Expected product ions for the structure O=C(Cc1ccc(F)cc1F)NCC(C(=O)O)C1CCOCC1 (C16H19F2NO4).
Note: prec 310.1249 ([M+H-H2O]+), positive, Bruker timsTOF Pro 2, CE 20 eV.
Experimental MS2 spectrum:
- Large: 95.049, 139.076
- Medium: 93.070, 95.086, 172.058
- Small: 67.054, 97.066, 111.079, 138.090, 156.102, 282.130, 310.123
